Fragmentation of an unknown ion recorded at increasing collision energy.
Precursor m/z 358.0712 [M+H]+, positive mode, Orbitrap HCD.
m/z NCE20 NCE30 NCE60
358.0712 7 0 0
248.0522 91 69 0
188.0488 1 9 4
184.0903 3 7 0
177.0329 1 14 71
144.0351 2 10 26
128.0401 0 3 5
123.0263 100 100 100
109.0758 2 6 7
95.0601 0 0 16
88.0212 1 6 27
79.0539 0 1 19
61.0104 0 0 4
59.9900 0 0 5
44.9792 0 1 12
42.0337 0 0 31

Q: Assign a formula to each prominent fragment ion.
248.0522 C8H14N3O2S2+; 123.0263 C7H7S+; 95.0601 C5H7N2+; 88.0212 C3H6NS+; 44.9792 CHS+; 42.0337 C2H4N+
Which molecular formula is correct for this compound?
C14H19N3O2S3
Structure, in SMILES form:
n1c(S(=O)(=O)N2CCSC(c3cccs3)CC2)cn(C)c1C
